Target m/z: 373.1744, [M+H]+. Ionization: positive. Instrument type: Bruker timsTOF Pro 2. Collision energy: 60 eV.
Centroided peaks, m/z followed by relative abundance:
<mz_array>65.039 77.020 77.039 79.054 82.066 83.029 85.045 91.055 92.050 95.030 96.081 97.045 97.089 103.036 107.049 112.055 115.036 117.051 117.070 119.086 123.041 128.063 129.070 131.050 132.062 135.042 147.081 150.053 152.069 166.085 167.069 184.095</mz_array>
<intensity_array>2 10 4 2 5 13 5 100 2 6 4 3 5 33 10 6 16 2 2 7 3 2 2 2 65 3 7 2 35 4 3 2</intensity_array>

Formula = C18H23F3N2O3
Smiles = COC1(C(F)(F)F)CCN(C(=O)NC(C)C2COc3ccccc32)CC1
